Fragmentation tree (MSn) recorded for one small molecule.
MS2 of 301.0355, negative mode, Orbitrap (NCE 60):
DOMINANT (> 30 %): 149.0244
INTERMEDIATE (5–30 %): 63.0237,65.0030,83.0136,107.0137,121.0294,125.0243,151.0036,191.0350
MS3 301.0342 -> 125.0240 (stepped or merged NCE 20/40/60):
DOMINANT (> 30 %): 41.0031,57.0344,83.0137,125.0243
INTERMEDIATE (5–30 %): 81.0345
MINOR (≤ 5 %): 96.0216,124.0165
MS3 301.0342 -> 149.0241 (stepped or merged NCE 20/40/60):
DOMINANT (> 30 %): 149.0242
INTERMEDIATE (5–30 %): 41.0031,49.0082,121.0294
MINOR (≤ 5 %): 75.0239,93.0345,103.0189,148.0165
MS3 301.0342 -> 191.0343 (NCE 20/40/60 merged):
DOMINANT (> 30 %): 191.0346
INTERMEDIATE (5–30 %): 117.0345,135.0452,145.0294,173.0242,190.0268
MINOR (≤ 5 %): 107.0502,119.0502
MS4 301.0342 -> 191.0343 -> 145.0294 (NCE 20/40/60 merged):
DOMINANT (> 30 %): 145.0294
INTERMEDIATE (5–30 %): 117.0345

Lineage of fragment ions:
C15H9O7- -(C9H4O4)-> C6H5O3-
C15H9O7- -(C7H4O4)-> C8H5O3-
Question: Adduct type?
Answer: [M-H]-
Question: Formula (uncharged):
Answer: C15H10O7
Question: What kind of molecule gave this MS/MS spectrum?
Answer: Aurone flavonoids
Question: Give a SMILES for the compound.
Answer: c1c(C=C2Oc3cc(O)cc(O)c3C2=O)cc(O)c(O)c1O
Question: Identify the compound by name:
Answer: Bracteatin
Question: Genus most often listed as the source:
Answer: Ophiorrhiza
